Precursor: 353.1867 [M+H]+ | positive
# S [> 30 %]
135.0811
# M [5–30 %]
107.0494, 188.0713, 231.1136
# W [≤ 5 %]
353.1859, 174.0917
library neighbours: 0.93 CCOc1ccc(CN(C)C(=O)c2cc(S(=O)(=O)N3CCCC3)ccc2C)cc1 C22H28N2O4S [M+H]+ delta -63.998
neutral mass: 352.1787
formula: C21H24N2O3
smiles: O=C(c1cccc(N2CCCC2=O)c1)N(C)Cc1ccc(OCC)cc1
instrument: Bruker timsTOF Pro 2
collision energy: 20 eV
ccs: 192.0
